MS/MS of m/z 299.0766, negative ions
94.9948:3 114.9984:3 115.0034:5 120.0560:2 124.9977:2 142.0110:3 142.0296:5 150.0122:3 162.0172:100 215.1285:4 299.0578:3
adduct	[M-H]-
formula	C12H11F3N4O2
fragments	162.0172 C6H3F3NO-; 142.0110 C6H2F2NO-
smiles	O=C(NCCOc1ccc(C(F)(F)F)cn1)c1cc[nH]n1
name	N-(2-{[5-(trifluoromethyl)pyridin-2-yl]oxy}ethyl)-1H-pyrazole-3-carboxamide
instrument	Bruker timsTOF Pro 2
collision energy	20/40/60 eV combined
ccs	225.5
